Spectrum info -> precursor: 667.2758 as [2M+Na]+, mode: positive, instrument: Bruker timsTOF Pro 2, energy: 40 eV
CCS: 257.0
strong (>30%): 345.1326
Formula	C18H18N4O2
Fragments	345.1326 C18H18N4NaO2+
